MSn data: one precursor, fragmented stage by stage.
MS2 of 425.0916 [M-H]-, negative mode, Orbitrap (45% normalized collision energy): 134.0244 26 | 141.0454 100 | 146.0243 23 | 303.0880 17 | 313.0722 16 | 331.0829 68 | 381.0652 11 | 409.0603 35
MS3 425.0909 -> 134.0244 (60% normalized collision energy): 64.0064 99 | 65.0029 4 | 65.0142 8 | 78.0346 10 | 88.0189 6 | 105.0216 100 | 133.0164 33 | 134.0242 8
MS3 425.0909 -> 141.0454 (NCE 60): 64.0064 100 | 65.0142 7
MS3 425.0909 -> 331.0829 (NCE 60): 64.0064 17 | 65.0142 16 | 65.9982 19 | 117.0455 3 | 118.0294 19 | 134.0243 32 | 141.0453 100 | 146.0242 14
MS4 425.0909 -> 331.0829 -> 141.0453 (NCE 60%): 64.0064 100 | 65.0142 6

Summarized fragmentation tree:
C20H17N4O5S- -(C2H6O2S)-> C18H11N4O3-
Formula: C20H18N4O5S
Structure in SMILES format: COc1cccc(-c2nc3c(c(S(C)(=O)=O)nn3-c3ccccc3)c(=O)[nH]2)c1OC
